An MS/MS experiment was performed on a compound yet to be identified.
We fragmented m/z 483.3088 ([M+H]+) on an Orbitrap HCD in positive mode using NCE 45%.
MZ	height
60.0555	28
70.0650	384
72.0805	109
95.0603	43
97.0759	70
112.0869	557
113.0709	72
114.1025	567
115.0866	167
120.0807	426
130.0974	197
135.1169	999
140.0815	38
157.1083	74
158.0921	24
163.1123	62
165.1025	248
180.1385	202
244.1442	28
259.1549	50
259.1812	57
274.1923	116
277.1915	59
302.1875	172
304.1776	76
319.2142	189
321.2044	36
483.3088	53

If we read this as [M+H]+, the neutral should be 483.3088 - 1.0073 = 482.3015 Da.
49 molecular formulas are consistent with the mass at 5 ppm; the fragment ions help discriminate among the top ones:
C23H39FN6O4 -0.3 ppm, 100%
C24H43N4O4P -1.4 ppm, 100%
C26H38N6O3 +2.0 ppm, 100%
Rather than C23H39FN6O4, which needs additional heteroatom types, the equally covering C26H38N6O3 is selected (+2.0 ppm, RDBE 11).
Top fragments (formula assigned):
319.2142 C17H27N4O2+, loss of C9H12N2O
302.1875 C17H24N3O2+, loss of C9H15N3O
180.1385 C11H18NO+, loss of C15H21N5O2
165.1025 C9H13N2O+, loss of C17H26N4O2
135.1169 C10H15+, loss of C16H24N6O3
120.0807 C8H10N+, loss of C18H29N5O3; phenylalanine immonium
114.1025 C5H12N3+, loss of C21H27N3O3
112.0869 C5H10N3+, loss of C21H29N3O3
70.0650 C4H8N+, loss of C22H31N5O3
The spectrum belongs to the C26H38N6O3 compound NC(=O)C(Cc1ccccc1)NC(=O)C(CCCN=C(N)N)NC(=O)C12CC3CC(CC(C3)C1)C2.
Compound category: Amino acids, peptides, and analogues
